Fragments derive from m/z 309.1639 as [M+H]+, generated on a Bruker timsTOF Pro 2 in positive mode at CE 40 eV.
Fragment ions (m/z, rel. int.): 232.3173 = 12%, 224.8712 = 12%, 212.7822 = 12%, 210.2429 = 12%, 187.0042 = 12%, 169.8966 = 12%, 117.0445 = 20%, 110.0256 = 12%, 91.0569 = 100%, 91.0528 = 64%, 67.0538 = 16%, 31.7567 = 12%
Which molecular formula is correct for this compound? C16H24N2O2S. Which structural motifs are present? nitrile; sulfonamide; benzene ring. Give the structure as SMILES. CCCC(C#N)N(C)S(=O)(=O)c1ccccc1C(C)(C)C.
